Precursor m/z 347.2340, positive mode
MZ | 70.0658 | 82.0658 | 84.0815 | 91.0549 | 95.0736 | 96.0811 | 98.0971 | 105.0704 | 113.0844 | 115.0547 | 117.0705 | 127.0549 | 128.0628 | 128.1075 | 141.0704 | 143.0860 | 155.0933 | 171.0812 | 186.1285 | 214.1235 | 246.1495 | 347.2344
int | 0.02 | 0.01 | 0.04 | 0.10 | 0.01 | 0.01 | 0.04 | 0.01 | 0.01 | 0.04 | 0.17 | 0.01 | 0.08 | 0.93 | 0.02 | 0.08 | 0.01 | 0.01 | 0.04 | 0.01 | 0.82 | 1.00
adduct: [M+H]+
neutral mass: 346.2256
candidate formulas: C17H31FN2O4 (-0.2 ppm), C20H30N2O3 (+3.1 ppm), C18H27FN6 (-4.0 ppm), C20H30F4 (-4.7 ppm); 19 CHNOPSFCl formulas within 10 ppm
formula: C20H30N2O3
smiles: COC(=O)C1CC(c2ccccc2)CN(CCN2CCOC(C)C2)C1
name: methyl 1-[2-(2-methylmorpholin-4-yl)ethyl]-5-phenylpiperidine-3-carboxylate
instrument: Bruker timsTOF Pro 2
collision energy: stepped 20/40/60 eV
ccs: 183.2
